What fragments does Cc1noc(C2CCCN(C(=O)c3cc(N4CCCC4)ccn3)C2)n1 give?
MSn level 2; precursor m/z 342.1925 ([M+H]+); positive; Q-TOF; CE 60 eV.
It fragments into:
tall: m/z 147.093 [C9H11N2+]
medium: m/z 105.046 [C6H5N2+],119.062 [C7H7N2+],120.082,121.079 [C7H9N2+],130.066 [C9H8N+],132.069 [C8H8N2+],145.077 [C9H9N2+],165.103
short: m/z 80.051 [C5H6N+],103.055,118.066 [C8H8N+]
CCS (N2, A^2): 182.7
